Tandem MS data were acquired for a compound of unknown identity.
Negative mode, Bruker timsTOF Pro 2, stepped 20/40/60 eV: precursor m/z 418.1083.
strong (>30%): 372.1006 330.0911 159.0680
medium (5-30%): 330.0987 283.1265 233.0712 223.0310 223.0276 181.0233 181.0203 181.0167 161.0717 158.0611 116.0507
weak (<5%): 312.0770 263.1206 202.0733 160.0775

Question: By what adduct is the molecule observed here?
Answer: [M+HCOO]-
Question: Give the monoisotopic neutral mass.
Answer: 373.1096
Question: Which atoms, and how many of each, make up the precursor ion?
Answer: C19H20N3O6S-
Question: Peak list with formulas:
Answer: 372.1006 C18H18N3O4S-, 330.0911 C16H16N3O3S-, 181.0203 C8H7NO2S-
Question: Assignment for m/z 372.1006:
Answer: C18H18N3O4S-
Question: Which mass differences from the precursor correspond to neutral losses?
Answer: CH2O2 (formic acid from the adduct) to 372.1006
Question: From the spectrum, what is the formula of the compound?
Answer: C18H19N3O4S
Question: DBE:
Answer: 11
Question: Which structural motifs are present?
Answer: amide; aniline nitrogen; sulfonamide; benzene ring
Question: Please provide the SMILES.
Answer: CC(=O)N1CCc2ccc(S(=O)(=O)N(C)c3ccc(C(N)=O)cc3)cc21
